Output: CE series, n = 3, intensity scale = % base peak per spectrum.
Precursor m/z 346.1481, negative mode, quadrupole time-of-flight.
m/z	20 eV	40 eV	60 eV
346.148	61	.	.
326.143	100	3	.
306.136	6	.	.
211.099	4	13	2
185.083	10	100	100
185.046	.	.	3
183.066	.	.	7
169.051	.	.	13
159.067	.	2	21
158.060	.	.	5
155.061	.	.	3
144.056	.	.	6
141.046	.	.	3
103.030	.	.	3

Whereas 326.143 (C17H17FN5O-) is the most intense fragment under gentle conditions, 185.083 (C10H9N4-) prevails under harsh ones.
adduct: [M-H]-
fragments: 326.143 C17H17FN5O-, 211.099 C12H11N4-, 185.083 C10H9N4-, 169.051 C9H5N4-, 159.067 C8H7N4-
formula: C17H19F2N5O
smiles: C=CCC(F)(F)C(=O)N1CCN(c2cc(-c3cccnc3)[nH]n2)CC1
